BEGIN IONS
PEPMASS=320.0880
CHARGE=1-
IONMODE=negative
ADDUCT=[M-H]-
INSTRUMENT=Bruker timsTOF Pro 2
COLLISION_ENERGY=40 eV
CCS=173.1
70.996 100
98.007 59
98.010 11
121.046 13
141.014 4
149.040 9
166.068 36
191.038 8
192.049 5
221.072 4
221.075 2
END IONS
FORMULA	C15H16FN3O2S
SMILES	Cc1ncsc1C(=O)NCC(Cc1ccc(F)cc1)C(N)=O
